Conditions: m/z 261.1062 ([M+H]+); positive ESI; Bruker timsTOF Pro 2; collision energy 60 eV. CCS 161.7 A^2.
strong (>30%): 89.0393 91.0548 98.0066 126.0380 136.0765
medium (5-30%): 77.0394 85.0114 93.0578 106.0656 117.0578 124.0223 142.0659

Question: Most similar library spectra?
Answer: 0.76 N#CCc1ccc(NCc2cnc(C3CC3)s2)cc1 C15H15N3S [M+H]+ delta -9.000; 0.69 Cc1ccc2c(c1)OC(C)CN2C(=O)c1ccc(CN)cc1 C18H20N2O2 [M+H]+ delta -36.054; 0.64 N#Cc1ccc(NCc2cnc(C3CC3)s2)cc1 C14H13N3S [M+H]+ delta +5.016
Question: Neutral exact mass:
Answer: 260.0983
Question: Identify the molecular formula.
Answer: C14H16N2OS
Question: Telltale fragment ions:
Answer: 91.0548 = benzyl/tropylium, 77.0394 = phenyl
Question: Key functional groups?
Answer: alcohol; aniline nitrogen; benzene ring; thiazole
Question: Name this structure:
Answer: (3-{[(2-cyclopropyl-1,3-thiazol-5-yl)methyl]amino}phenyl)methanol
Question: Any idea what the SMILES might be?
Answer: OCc1cccc(NCc2cnc(C3CC3)s2)c1
